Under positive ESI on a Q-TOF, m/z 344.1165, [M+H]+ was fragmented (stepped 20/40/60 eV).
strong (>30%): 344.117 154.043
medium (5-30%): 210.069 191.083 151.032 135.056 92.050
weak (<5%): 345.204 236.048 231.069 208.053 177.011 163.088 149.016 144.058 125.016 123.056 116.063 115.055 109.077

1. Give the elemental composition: C18H18ClN3O2
2. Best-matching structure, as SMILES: CN1C(=O)CC(C(=O)NCc2cccnc2)C1c1cccc(Cl)c1
3. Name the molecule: 2-(3-chlorophenyl)-1-methyl-5-oxo-N-[(pyridin-3-yl)methyl]pyrrolidine-3-carboxamide
